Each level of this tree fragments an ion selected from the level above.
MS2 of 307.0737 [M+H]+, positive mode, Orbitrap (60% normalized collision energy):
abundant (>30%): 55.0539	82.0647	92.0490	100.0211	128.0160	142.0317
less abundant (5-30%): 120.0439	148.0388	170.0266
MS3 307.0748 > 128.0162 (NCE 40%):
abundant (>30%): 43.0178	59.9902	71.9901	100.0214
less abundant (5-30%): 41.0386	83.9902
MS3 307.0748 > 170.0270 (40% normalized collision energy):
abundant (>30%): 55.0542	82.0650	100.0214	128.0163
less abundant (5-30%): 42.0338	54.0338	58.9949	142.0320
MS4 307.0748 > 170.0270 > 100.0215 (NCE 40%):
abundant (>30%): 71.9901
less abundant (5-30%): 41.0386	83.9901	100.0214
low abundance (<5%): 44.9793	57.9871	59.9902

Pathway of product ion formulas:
C14H15N2O4S+ -(C9H9NO3)-> C5H6NOS+
C14H15N2O4S+ -(C7H7NO2)-> C7H8NO2S+ -(C3H2O2)-> C4H6NS+
1. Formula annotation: C14H14N2O4S
2. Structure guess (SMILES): Cc1nc(SCC(=O)Nc2ccc3c(c2)OCO3)oc1C
3. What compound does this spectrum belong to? N-(1,3-benzodioxol-5-yl)-2-[(4,5-dimethyl-1,3-oxazol-2-yl)sulfanyl]acetamide
